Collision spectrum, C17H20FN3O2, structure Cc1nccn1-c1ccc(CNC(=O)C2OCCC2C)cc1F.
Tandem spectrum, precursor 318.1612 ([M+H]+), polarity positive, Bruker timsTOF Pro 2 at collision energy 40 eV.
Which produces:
(85.065,25) C5H9O+ | (135.048,30) C8H6FN+ | (148.056,271) C9H7FN+ | (176.074,21) C10H9FN2+ | (189.083,27) C11H10FN2+
(190.091,574) C11H11FN2+ | (204.093,56) C11H11FN3+ | (205.100,29) | (216.094,240) C12H11FN3+ | (232.089,296) C12H11FN3O+
(234.103,27) C15H12N3+ | (262.099,21) C13H13FN3O2+ | (288.152,29) C16H19FN3O+ | (290.167,223) C16H21FN3O+ | (318.162,999) C17H21FN3O2+
